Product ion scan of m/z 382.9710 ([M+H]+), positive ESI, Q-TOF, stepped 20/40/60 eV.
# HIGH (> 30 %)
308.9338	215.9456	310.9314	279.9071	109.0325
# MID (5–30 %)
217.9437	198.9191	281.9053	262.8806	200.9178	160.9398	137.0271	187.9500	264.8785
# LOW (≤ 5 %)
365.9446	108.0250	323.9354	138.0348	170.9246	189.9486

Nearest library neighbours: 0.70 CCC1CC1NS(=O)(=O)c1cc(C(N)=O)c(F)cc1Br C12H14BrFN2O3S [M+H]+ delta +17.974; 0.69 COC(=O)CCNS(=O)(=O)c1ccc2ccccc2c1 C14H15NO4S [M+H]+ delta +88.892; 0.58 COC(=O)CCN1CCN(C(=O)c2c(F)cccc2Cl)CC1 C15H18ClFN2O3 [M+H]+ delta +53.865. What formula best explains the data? C11H12BrFN2O5S. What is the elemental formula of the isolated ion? C11H13BrFN2O5S+. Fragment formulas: 308.9338 C8H7BrFN2O3S+; 279.9071 C7H4BrFNO3S+; 215.9456 C7H4BrFNO+. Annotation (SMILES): COC(=O)CCNS(=O)(=O)c1cc(C(N)=O)c(F)cc1Br.
